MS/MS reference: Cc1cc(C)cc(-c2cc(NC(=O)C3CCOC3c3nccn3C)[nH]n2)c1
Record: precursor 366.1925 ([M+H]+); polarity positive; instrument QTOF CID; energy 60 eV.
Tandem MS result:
83.061(36.7) (C4H7N2+)
97.029(28.3) (C5H5O2+)
105.071(23.2) (C8H9+)
107.061(61.1) (C6H7N2+)
109.040(29.9) (C5H5N2O+)
111.056(48.2) (C5H7N2O+)
119.061(38.8) (C7H7N2+)
120.069(52.6) (C7H8N2+)
121.077(63.8) (C7H9N2+)
122.084(52.8) (C7H10N2+)
123.092(50.1) (C7H11N2+)
133.077(100.0) (C8H9N2+)
135.092(45.2) (C8H11N2+)
161.072(23.6) (C9H9N2O+)
214.098(33.6) (C12H12N3O+)
CCS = 198.4
